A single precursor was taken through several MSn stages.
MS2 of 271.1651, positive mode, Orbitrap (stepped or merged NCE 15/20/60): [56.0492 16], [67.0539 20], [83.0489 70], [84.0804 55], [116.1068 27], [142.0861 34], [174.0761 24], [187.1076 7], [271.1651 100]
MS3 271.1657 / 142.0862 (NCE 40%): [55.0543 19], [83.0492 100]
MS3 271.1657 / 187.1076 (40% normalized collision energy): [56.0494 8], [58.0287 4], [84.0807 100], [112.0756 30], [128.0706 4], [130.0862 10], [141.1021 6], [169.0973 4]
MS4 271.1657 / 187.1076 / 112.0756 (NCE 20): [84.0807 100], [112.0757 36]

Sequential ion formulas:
C13H23N2O4+, minus C6H11NO2 gives C7H12NO2+
C13H23N2O4+, minus C5H8O gives C8H15N2O3+, minus C2H5NO2 gives C6H10NO+
Question: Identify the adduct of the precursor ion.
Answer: [M+H]+
Question: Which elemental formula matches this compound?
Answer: C13H22N2O4
Question: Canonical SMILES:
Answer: CN(C(=O)N1CCCC(C(=O)O)C1)C1CCOCC1
